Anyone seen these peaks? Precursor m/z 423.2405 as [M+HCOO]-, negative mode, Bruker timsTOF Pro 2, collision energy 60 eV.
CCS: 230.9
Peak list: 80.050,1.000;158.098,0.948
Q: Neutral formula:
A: C23H30N4O
Q: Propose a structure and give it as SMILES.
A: CC1(C)CC(NC(=O)NCC2CCN(c3ccncc3)CC2)c2ccccc21
